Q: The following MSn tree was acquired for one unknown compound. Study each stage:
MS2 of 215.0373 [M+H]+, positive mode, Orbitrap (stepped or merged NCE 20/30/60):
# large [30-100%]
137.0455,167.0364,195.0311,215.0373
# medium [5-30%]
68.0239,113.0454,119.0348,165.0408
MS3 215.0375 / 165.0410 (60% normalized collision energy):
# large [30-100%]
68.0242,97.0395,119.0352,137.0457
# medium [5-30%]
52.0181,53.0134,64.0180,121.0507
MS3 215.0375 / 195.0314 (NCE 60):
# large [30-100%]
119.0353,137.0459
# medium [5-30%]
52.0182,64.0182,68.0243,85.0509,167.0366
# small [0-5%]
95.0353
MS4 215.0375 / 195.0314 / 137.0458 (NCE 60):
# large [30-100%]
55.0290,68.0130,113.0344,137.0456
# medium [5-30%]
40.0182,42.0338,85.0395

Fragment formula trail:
C7H5F2N4O2+, minus CF2 gives C6H5N4O2+
C7H5F2N4O2+, minus FH gives C7H4FN4O2+
Neutral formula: C7H4F2N4O2. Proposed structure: O=C(O)c1cnc2ncnn2c1C(F)F.
